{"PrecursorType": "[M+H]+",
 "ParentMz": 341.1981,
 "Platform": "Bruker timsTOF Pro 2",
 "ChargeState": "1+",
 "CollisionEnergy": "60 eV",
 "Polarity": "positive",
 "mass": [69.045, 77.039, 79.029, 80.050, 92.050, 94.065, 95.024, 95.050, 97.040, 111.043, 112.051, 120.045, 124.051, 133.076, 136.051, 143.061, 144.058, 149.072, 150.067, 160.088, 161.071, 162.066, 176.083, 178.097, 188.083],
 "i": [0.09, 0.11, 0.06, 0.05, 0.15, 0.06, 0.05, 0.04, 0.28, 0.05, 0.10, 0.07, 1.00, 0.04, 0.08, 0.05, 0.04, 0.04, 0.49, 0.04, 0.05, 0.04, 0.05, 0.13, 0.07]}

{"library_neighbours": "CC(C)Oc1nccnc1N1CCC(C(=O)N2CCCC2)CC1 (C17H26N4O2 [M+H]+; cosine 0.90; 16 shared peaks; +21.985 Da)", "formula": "C19H24N4O2", "precursor_ion": "C19H25N4O2+", "diagnostic_ions": "77.039 = phenyl", "groups": "amide, benzene ring, piperidine", "smiles": "N1(c2nccnc2OC(C)C)CCC(C(=O)Nc2ccccc2)CC1"}
